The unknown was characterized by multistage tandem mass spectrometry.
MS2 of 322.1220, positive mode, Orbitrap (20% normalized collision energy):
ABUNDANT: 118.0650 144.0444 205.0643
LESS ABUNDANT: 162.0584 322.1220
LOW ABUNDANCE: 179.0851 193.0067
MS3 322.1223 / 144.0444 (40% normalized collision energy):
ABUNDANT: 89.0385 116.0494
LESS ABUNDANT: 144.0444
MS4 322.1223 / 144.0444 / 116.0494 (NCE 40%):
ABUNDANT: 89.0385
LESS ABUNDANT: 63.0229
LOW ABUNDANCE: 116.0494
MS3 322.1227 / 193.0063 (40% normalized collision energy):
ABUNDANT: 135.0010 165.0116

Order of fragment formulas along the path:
C15H20N3O3S+, minus C6H14N2O2S gives C9H6NO+, minus CO gives C8H6N+
ADDUCT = [M+H]+
FORMULA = C15H19N3O3S
SMILES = CS(=O)(=O)N1CCCC(NC(=O)c2cc3ccccc3[nH]2)C1
